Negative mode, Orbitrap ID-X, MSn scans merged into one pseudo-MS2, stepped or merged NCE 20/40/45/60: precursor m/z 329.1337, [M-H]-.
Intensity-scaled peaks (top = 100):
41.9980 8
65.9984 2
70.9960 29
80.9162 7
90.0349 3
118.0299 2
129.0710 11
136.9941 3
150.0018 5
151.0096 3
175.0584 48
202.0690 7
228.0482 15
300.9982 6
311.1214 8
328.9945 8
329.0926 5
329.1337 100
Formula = C18H22N2O2S
Smiles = Cc1c(Cc2ccccc2)sc(NC(=O)C(C)(C)C)c1C(N)=O
